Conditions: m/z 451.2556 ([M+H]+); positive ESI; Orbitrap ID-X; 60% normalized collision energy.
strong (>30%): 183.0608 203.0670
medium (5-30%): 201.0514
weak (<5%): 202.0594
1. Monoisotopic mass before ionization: 450.2483
2. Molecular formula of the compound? C28H32F2N2O
3. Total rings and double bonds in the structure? 13
4. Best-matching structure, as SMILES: Fc1ccc(C(OCCN2CCN(CCCc3ccccc3)CC2)c2ccc(F)cc2)cc1
5. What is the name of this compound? Vanoxerine
